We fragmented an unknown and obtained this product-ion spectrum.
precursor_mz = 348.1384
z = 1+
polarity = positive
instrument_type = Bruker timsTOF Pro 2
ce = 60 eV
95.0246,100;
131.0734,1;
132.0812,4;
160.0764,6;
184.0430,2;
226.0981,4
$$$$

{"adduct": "[M+H]+", "formula": "C17H21N3O3S", "smiles": "CC(C)n1nccc1C(=O)N1CCCc2cc(S(C)(=O)=O)ccc21"}
